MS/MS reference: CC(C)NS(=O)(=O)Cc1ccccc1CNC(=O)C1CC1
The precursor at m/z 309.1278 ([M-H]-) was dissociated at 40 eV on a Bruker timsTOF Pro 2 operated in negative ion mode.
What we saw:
x: 63.963 | ab: 455 | ion: O2S-
x: 64.971 | ab: 450 | ion: HO2S-
x: 103.011 | ab: 20 | ion: C3H5NOS-
x: 105.997 | ab: 434 | ion: C2H4NO2S-
x: 116.051 | ab: 149 | ion: C8H6N-
x: 121.020 | ab: 129 | ion: C3H7NO2S-
x: 122.029 | ab: 999 | ion: C3H8NO2S-
x: 186.093 | ab: 43 | ion: C12H12NO-
CCS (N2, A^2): 170.5
